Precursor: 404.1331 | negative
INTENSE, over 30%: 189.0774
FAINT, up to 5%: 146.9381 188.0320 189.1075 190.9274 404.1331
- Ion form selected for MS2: [M-H]-
- Give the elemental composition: C19H18F3N5O2
- Which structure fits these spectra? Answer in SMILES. Cc1cc(C)n(-c2ccc(=O)n(CCNC(=O)c3cccc(C(F)(F)F)c3)n2)n1
- MS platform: Orbitrap ID-X
- CE: NCE 20
